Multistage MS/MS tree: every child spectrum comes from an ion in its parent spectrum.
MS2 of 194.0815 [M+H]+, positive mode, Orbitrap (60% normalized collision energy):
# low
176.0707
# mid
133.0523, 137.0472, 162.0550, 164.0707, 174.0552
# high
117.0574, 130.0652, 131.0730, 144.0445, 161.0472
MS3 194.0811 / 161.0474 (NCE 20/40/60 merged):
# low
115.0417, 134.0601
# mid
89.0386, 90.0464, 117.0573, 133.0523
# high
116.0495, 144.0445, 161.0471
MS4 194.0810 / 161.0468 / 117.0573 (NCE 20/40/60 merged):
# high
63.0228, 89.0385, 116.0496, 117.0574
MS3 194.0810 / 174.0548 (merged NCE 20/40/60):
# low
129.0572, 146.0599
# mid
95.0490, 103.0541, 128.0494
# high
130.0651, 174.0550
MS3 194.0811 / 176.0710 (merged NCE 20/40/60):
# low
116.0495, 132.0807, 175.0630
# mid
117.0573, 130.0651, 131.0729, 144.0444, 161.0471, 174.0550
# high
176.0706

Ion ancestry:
C10H12NO3+, minus CH5O gives C9H7NO2+, minus CO2 gives C8H7N+
C10H12NO3+, minus H4O gives C10H8NO2+
C10H12NO3+, minus H2O gives C10H10NO2+
{"formula": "C10H11NO3", "smiles": "O=C(O)c1ccnc(C2CCCO2)c1"}
